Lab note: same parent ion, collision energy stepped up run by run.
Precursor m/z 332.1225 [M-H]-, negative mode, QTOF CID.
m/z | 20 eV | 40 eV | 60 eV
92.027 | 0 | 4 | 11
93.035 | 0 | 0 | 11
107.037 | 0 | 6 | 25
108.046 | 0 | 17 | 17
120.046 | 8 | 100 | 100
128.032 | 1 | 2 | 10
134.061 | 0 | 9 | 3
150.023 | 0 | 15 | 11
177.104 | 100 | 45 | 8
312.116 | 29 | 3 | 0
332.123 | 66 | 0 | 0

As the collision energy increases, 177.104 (C10H13N2O-) gives way to 120.046 (C7H6NO-) as the dominant ion.
What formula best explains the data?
C17H17F2N3O2
Enter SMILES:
O=C(Nc1ccc(F)cc1F)N1CCN(c2cccc(O)c2)CC1
